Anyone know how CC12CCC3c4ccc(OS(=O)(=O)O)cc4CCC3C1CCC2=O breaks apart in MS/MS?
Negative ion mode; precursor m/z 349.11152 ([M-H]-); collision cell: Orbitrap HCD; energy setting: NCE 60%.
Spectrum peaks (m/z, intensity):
269.15351 (100) <C18H21O2->
79.95665 (20)
145.06504 (7)
80.96450 (3) <HO3S->
